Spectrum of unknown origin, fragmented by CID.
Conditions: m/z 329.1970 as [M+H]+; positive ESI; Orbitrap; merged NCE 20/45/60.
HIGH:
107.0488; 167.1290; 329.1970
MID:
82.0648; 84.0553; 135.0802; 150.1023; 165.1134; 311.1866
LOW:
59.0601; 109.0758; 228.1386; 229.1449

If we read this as [M+H]+, the neutral should be 329.1970 - 1.0073 = 328.1897 Da.
5 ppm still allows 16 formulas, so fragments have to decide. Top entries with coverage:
C18H24N4O2 -0.6 ppm, 100%
C11H21FN10O +4.1 ppm, 97%
C15H25FN4O3 -4.1 ppm, 97%
Coverage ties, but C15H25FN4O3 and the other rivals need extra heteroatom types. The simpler C18H24N4O2 is right (-0.6 ppm; RDBE 9).
Annotated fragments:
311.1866 C18H23N4O+, loss of water (H2O)
228.1386 C15H18NO+, loss of C3H7N3O
167.1290 C8H15N4+, loss of C10H10O2
165.1134 C8H13N4+, loss of C10H12O2
150.1023 C8H12N3+, loss of C10H13NO2
135.0802 C9H11O+, loss of C9H14N4O
107.0488 C7H7O+, loss of C11H18N4O; hydroxybenzyl
84.0553 C3H6N3+, loss of C15H19NO2
82.0648 C5H8N+, loss of C13H17N3O2
The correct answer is 2-(4-ETHOXYPHENYL)-1-[4-(4-METHYL-4H-1,2,4-TRIAZOL-3-YL)PIPERIDIN-1-YL]ETHAN-1-ONE, C18H24N4O2, SMILES C1(c2nncn2C)CCN(C(=O)Cc2ccc(OCC)cc2)CC1.
